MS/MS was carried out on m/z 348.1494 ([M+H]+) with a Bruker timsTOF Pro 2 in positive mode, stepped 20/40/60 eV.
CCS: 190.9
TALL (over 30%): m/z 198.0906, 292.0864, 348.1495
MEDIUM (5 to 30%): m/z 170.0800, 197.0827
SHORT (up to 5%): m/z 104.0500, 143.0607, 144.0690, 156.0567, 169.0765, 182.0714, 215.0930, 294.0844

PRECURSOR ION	C16H22N5O2S+
NEUTRAL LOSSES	C4H8 (butene) to 292.0864
FORMULA	C16H21N5O2S
SMILES	CNS(=O)(=O)c1ccc2c(c1)nc(-c1cnn(C(C)(C)C)c1)n2C
